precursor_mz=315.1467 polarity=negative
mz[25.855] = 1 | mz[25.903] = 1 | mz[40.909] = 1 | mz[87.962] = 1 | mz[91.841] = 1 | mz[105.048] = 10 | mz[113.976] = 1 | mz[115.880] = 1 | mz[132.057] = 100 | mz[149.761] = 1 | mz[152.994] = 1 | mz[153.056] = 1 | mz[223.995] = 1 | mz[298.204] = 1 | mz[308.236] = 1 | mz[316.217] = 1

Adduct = [M+HCOO]-
Neutral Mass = 270.1481
Formula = C15H18N4O
Fragments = 132.057 C7H6N3-; 105.048 C6H5N2-
Smiles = CC1CC1C1CC1NC(=O)Nc1cnn2ccccc12
Instrument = Bruker timsTOF Pro 2
Collision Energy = 40 eV
Ccs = 181.4
